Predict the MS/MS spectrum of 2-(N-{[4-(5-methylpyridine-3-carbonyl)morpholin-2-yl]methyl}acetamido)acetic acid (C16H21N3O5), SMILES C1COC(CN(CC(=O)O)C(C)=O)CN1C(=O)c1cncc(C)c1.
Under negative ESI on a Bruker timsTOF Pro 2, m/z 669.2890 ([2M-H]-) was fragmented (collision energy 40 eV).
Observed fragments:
{"ions": [[179.081, 25, "C9H11N2O2-"], [217.097, 25, "C12H13N2O2-"], [292.132, 301, "C14H18N3O4-"], [334.141, 999, "C16H20N3O5-"]]}
Collision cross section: 244.6
